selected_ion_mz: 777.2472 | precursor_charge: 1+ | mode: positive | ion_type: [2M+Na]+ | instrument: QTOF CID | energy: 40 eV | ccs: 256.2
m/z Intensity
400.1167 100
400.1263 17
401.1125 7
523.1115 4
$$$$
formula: C20H16FN5O2
rdbe: 15
